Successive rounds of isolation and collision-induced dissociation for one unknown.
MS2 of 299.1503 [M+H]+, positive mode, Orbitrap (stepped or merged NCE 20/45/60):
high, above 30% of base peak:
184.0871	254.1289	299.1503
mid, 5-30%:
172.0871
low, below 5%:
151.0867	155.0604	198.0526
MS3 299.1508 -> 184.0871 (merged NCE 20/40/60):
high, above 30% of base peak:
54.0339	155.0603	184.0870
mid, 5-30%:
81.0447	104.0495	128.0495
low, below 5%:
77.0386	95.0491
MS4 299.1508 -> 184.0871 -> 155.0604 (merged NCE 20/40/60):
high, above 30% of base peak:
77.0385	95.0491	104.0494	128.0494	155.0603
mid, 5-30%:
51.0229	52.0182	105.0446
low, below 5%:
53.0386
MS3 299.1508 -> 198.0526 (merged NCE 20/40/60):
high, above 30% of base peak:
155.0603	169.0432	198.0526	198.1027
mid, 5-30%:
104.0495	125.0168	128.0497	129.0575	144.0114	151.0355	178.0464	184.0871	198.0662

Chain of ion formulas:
C16H19N4O2+ -(C5H9NO2)-> C11H10N3+ -(CH3N)-> C10H7N2+
{"formula": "C16H18N4O2", "smiles": "NC(=O)C1(O)CCN(c2ccnc(-c3ccccc3)n2)CC1"}
